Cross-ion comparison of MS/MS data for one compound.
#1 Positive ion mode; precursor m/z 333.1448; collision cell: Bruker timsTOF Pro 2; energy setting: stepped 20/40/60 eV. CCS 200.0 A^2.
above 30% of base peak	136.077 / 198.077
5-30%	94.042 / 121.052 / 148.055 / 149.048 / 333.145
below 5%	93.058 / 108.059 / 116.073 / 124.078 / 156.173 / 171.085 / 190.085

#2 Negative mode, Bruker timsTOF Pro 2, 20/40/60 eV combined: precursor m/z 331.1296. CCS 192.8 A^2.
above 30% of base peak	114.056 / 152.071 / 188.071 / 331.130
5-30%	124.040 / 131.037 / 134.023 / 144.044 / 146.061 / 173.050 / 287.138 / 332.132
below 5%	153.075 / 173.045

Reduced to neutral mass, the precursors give 332.1375 from 333.1448 as [M+H]+; 332.1369 from 331.1296 as [M-H]-.
Q: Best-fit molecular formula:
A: C17H20N2O5
Q: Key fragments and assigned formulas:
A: from the [M+H]+ precursor, 149.048 C8H7NO2+, 148.055 C9H8O2+, 136.077 C8H10NO+, 124.078 C7H10NO+, 94.042 C6H6O+
Q: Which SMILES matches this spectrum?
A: COc1ccc(N2CC(C(=O)N3CCCC3C(=O)O)CC2=O)cc1
